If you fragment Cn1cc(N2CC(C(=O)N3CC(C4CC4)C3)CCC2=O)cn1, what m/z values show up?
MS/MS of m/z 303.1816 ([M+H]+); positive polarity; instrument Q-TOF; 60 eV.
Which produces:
mz = np.array([69.0445, 77.0386, 79.0541, 80.0497, 81.0449, 81.0702, 82.0524, 83.0599, 98.0604, 98.0971, 110.0718, 152.1070])
ab = np.array([35, 40, 93, 24, 45, 52, 20, 98, 35, 82, 999, 24])
annotation = ["C3H5N2+", "C6H5+", "C6H7+", "C5H6N+", "C4H5N2+", "C6H9+", "C4H6N2+", "C4H7N2+", "C5H8NO+", "C6H12N+", "C5H8N3+", "C9H14NO+"]
